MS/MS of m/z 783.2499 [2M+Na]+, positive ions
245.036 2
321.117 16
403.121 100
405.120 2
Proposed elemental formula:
C20H20N4O2S
Instrument:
Bruker timsTOF Pro 2
CE:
60 eV
Collision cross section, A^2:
270.4
